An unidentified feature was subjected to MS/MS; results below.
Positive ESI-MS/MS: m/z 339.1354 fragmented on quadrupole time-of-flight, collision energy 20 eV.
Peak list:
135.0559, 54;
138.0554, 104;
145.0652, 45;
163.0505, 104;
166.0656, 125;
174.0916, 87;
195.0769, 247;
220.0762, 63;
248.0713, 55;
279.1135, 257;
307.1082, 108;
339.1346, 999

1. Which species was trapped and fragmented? [M+H]+
2. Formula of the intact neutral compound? C19H18N2O4
3. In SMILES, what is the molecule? COC(=O)c1cc(C(=O)N(C)C(C)c2cc3ccccc3o2)ccn1
4. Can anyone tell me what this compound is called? methyl 4-{[1-(1-benzofuran-2-yl)ethyl](methyl)carbamoyl}pyridine-2-carboxylate
